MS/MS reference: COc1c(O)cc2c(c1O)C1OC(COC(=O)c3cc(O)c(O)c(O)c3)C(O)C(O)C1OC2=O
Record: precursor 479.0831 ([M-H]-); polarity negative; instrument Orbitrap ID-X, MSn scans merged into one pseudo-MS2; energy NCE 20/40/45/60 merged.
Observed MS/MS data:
major (>30%): 192.006 193.014
moderate (5-30%): 81.035 108.022 109.030 121.029 124.017 125.024 136.017 137.024 149.024 164.011 165.019 168.006 169.014 207.030 211.024 234.016 235.024 479.082
